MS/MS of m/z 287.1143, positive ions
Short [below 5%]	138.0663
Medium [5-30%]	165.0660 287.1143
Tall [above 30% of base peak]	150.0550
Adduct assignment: [M+H]+
What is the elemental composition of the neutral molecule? C14H14N4O3
Exercise: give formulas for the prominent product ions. 165.0660 C8H9N2O2+; 150.0550 C8H8NO2+; 138.0663 C6H8N3O+
Functional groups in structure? amide; alcohol; pyridine
Any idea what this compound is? Pyridoxal isonicotinoyl hydrazone
What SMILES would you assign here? O=C(NN=Cc1c(CO)cnc(C)c1O)c1ccncc1
Instrument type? Orbitrap ID-X
Collision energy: 20% (normalized)
